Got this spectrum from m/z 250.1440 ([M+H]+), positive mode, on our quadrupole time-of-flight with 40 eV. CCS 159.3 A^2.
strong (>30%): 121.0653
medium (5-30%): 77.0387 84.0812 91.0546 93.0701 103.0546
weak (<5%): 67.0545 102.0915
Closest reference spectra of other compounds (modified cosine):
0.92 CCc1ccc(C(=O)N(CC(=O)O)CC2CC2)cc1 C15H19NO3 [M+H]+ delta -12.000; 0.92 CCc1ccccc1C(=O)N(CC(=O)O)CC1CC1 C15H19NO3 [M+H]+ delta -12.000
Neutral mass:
249.1365
Candidate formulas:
C14H19NO3 (+0.9 ppm), C12H21F2NS (+1.8 ppm), C7H19N7OS (-1.8 ppm), C11H20FNO4 (-3.7 ppm), C9H20ClN5O (+4.4 ppm); 8 CHNOPSFCl formulas within 10 ppm
Best-fit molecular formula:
C14H19NO3
Annotate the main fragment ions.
121.0653 C8H9O+; 103.0546 C8H7+; 93.0701 C7H9+; 91.0546 C7H7+; 84.0812 C5H10N+; 77.0387 C6H5+; 67.0545 C5H7+
Top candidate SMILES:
CC(C(=O)NC1CCC(O)C1)c1cccc(O)c1
